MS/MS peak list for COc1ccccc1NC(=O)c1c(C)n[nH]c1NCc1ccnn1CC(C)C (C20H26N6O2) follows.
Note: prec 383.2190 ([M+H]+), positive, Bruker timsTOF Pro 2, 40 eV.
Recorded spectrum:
moderate, 5-30%:
204.089 / 83.061 / 124.051 / 260.153 / 81.045
major, above 30% of base peak:
137.108 / 136.051 / 95.061
Ion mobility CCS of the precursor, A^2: 200.2
